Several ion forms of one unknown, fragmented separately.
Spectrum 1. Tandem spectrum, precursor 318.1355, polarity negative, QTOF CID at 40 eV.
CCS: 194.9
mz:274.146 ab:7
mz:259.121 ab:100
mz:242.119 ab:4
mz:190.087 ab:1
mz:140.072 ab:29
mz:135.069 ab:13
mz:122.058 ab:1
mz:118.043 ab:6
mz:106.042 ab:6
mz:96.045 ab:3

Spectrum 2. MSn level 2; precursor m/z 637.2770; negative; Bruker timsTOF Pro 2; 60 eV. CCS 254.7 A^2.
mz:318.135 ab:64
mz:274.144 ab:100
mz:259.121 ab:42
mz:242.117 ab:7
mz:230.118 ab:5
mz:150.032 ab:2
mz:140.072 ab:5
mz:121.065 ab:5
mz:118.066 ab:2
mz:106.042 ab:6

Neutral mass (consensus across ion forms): 319.1428 from 318.1355 as [M-H]-, 319.1421 from 637.2770 as [2M-H]-
1. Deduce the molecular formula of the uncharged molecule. C17H21NO5
2. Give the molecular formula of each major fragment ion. from the [M-H]- precursor, 274.146 C16H20NO3-, 259.121 C15H17NO3-, 140.072 C7H10NO2-, 135.069 C8H9NO-, 106.042 C7H6O-
3. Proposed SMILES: COc1cc(C(=O)O)ccc1CCNC(=O)C1CC2CCC1O2
